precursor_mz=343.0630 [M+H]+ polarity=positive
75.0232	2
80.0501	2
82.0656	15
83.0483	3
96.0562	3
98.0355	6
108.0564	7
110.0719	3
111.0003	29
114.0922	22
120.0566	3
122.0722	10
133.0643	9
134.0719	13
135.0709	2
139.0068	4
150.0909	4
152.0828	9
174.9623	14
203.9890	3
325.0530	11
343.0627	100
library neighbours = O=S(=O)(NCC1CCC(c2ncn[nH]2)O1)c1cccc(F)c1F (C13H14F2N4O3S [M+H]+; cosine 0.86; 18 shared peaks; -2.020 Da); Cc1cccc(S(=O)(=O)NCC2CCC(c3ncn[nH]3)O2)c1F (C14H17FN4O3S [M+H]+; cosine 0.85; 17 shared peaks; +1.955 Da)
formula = C13H15ClN4O3S
precursor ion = C13H16ClN4O3S+
smiles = O=S(=O)(NCC1CCC(c2ncn[nH]2)O1)c1ccccc1Cl
instrument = Bruker timsTOF Pro 2
collision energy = stepped 20/40/60 eV
ccs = 172.1
